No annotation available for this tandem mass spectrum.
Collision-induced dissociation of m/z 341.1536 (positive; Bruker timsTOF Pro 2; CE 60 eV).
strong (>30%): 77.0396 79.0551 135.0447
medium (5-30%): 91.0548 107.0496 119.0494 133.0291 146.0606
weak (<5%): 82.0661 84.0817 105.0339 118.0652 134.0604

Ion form [M+H]+; neutral M computed as 341.1536 - 1.0073 = 340.1463.
59 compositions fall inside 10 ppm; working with C16H24N2O4S (+1.9 ppm; RDBE 6).
With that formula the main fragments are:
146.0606 C9H8NO+, loss of C7H17NO3S
135.0447 C8H7O2+, loss of C8H18N2O2S
133.0291 C8H5O2+, loss of C8H20N2O2S
119.0494 C8H7O+, loss of C8H18N2O3S
107.0496 C7H7O+, loss of C9H18N2O3S
91.0548 C7H7+, loss of C9H18N2O4S; benzyl/tropylium
79.0551 C6H7+, loss of C10H18N2O4S
77.0396 C6H5+, loss of C10H20N2O4S; phenyl
Give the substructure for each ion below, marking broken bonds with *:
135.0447 *Cc1ccccc1C(=O)O
133.0291 *Cc1ccccc1C(=O)O
119.0494 *Cc1ccccc1C(*)=O
107.0496 *C(=O)c1ccccc1*
It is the C16H24N2O4S compound drawn as CCCS(=O)(=O)NC1CCN(Cc2ccccc2C(=O)O)CC1.
